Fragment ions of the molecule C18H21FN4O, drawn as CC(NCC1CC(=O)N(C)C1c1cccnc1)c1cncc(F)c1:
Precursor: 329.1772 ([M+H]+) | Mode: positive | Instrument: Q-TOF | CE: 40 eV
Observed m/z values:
- 92.0503 (78)
- 96.0249 (61) <C5H3FN+>
- 97.0456 (47)
- 98.0412 (44) <C5H5FN+>
- 118.0664 (123)
- 124.0565 (999) <C7H7FN+>
- 126.0721 (59) <C7H9FN+>
- 132.0819 (29)
- 146.0610 (184) <C9H8NO+>
- 175.0878 (85) <C10H11N2O+>
- 177.1033 (351) <C10H13N2O+>
- 206.1295 (57) <C11H16N3O+>
